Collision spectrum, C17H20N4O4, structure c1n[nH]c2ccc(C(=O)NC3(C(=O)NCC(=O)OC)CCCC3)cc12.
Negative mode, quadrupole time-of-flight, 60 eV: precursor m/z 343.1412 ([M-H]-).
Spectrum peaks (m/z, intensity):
MZ = [142.041, 117.046, 160.052, 116.038, 137.072, 167.082, 115.029, 139.088, 144.033, 226.099];
intensity = [100, 61, 28, 24, 21, 11, 8, 6, 4, 4];
annotation = ["C8H4N3-", "C7H5N2-", "C8H6N3O-", "C7H4N2-", "C7H9N2O-", "C8H11N2O2-", "C7H3N2-", "C7H11N2O-", "C8H4N2O-", "C13H12N3O-"]
Collision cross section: 187.7
